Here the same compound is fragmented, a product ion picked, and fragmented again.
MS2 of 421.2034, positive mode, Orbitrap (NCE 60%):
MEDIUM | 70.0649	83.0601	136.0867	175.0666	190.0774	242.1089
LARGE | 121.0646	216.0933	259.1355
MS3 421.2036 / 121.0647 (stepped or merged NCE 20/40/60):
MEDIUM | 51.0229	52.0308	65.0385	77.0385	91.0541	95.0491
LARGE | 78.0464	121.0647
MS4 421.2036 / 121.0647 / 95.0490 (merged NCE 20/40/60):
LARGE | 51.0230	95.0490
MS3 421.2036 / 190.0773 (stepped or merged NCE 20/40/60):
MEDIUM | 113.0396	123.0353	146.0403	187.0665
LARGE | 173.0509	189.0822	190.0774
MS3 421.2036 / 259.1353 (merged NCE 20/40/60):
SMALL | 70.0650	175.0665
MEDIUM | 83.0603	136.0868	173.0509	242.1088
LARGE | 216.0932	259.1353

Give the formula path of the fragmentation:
C24H26FN4O2+, minus C16H17FN4O gives C8H9O+, minus C2H2 gives C6H7O+
C24H26FN4O2+, minus C14H17NO2 gives C10H9FN3+
C24H26FN4O2+, minus C10H10O2 gives C14H16FN4+
adduct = [M+H]+
formula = C24H25FN4O2
smiles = COc1ccc(CCC(=O)N2CCN(c3ccc(-c4ccc(F)cc4)nn3)CC2)cc1
